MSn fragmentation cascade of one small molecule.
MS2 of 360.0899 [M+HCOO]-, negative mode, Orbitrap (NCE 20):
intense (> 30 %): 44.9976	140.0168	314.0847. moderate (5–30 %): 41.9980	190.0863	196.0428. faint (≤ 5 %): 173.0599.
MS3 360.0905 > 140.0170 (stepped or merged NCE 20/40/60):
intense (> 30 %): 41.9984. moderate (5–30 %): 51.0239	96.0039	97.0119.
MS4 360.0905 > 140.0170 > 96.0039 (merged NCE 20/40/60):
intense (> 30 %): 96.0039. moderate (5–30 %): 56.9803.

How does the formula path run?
C18H18NO5S- -(C12H12O4)-> C6H6NOS- -(CH2NO)-> C5H4S-
Formula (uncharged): C17H17NO3S
Canonical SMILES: O=C(Cc1cccs1)NCCC(O)c1cc2ccccc2o1
